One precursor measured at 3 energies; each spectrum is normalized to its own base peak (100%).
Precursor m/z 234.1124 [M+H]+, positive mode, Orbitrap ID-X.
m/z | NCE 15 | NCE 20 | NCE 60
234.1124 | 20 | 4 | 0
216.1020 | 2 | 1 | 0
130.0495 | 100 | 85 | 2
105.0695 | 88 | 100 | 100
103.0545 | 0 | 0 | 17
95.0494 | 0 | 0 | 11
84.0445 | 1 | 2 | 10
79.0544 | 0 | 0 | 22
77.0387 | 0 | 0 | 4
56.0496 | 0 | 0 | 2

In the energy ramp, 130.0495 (C5H8NO3+) starts as the base peak and 105.0695 (C8H9+) ends as it.
Give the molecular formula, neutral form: C13H15NO3. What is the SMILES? CC(c1ccccc1)N1CC(C(=O)O)CC1=O. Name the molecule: 5-oxo-1-(1-phenylethyl)pyrrolidine-3-carboxylic acid.
